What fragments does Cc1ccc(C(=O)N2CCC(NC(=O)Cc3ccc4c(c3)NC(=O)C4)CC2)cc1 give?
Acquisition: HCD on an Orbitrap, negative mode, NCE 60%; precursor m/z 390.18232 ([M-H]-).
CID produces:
M/Z | rel. int.
:--- | :---
118.06583 | 13
144.04501 | 7
145.05282 | 10
146.06068 | 100
